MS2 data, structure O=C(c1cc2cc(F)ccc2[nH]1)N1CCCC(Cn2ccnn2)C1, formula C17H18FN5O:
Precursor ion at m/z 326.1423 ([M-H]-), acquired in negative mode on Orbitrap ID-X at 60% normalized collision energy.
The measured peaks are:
m/e           INTENSITY [%]
41.9981       11
68.0248       63
133.0327      69
134.0405      100
147.0484      20
